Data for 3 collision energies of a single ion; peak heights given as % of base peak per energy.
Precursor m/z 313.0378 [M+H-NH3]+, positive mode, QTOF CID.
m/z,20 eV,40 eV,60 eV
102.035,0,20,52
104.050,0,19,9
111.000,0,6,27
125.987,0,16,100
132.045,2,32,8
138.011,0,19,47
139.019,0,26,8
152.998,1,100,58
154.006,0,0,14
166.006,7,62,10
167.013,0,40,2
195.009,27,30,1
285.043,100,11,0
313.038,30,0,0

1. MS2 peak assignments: 285.043 C15H10ClN2O2+, 166.006 C8H5ClNO+, 154.006 C7H5ClNO+, 138.011 C7H5ClN+, 132.045 C8H6NO+, 111.000 C6H4Cl+, 104.050 C7H6N+, 102.035 C7H4N+
2. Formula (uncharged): C16H12ClN3O3
3. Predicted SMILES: N#Cc1ccccc1OCC(=O)Nc1cccc(Cl)c1C(N)=O
